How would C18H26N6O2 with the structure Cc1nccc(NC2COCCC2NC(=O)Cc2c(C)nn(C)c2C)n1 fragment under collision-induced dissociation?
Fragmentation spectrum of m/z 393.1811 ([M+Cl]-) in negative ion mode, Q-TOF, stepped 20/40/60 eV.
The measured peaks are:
{"peaks": {"108.056": [7, "C5H6N3-"], "134.074": 5, "207.126": [43, "C10H15N4O-"], "357.203": [67, "C18H25N6O2-"], "393.181": 100}}
